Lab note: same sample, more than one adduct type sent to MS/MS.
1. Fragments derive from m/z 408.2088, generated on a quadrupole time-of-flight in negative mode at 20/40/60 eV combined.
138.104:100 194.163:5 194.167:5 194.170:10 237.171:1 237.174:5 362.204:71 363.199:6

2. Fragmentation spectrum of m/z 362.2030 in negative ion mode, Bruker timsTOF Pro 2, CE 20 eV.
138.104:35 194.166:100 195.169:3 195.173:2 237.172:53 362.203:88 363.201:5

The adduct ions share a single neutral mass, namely 363.2106 from 408.2088 as [M+HCOO]-, 363.2103 from 362.2030 as [M-H]-.
{"formula": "C18H29N5OS", "fragments": "from the [M-H]- precursor, 237.172 C12H21N4O-, 194.166 C11H20N3-, 138.104 C7H12N3-", "smiles": "N(C(=O)NCC(C)c1nccs1)c1cc(C(C)(C)C)nn1C(C)(C)C"}
